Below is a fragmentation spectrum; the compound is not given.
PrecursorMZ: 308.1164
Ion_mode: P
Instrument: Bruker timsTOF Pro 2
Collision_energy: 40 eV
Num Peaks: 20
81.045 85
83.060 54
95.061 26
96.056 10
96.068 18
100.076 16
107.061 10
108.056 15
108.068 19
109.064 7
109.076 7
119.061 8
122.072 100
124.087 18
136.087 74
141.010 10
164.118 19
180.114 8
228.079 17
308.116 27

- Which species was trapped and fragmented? [M+H]+
- Exact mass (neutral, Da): 307.1088
- What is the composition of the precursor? C15H19ClN3O2+
- Identify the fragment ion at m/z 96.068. C5H8N2+
- Interpret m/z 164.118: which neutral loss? C6H5ClO2
- Molecular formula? C15H18ClN3O2
- Number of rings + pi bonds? 8
- Molecular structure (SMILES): c1(OCC(O)CN2CCn3cncc3C2)ccccc1Cl
